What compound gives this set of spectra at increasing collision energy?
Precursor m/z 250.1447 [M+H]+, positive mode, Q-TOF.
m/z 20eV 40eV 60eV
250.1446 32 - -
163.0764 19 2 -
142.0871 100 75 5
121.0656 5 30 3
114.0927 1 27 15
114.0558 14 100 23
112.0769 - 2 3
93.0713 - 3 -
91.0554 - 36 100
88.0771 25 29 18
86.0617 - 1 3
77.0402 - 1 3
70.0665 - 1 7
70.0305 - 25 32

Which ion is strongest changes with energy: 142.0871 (C7H12NO2+) at the low end, 91.0554 (C7H7+) at the high end.
formula: C14H19NO3
smiles: Cc1ccccc1OCCC(=O)N1CCOCC1
